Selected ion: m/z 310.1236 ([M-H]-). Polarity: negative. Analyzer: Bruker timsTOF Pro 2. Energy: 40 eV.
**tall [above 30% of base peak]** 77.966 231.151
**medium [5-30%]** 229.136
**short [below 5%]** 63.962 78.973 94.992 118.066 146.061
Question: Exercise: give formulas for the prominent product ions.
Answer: 231.151 C14H19N2O-, 229.136 C14H17N2O-, 77.966 NO2S-
Question: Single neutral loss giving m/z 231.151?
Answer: HNO2S
Question: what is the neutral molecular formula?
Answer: C14H21N3O3S
Question: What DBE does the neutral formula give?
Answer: 6
Question: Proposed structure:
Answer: Cc1ccc(CNC(=O)C2CCN(S(N)(=O)=O)CC2)cc1
